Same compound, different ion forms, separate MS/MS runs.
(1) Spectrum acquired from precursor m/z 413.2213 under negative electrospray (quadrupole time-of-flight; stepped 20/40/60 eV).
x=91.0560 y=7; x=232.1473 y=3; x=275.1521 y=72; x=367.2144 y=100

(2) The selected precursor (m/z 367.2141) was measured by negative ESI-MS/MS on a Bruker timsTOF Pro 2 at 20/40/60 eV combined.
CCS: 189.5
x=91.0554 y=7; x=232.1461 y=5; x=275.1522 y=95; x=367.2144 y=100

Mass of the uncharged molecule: 368.2231 from 413.2213 as [M+HCOO]-; 368.2214 from 367.2141 as [M-H]-.
Formula: C21H28N4O2
Fragments: from the [M+HCOO]- precursor, 367.2144 C21H27N4O2-; 275.1521 C14H19N4O2-; 91.0560 C7H7-
Smiles: c1ccccc1CC(=O)NCCC1CN(C(=O)c2cn[nH]c2CC)CC1C
